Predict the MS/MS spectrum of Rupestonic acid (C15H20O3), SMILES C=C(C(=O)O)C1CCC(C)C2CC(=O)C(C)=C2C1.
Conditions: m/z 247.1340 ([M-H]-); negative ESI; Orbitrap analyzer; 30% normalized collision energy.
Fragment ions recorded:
109.066 | 4 C7H9O-
120.058 | 2 C8H8O-
135.082 | 3 C9H11O-
149.097 | 4 C10H13O-
163.113 | 8 C11H15O-
188.120 | 5 C13H16O-
203.143 | 100 C14H19O-
247.133 | 14 C15H19O3-
